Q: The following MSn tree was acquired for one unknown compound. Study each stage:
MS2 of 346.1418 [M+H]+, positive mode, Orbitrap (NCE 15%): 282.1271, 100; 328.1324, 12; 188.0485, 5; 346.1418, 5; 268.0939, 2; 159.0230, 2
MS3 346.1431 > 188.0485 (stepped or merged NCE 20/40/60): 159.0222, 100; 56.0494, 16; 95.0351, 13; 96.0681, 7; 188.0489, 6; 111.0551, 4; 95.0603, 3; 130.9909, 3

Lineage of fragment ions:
C14H24N3O5S+ -(C8H14O3)-> C6H10N3O2S+
- MolecularFormula: C14H23N3O5S
- Resolved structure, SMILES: CCn1cc(S(=O)(=O)N2CCC(O)(C(C)(C)C(=O)O)CC2)cn1
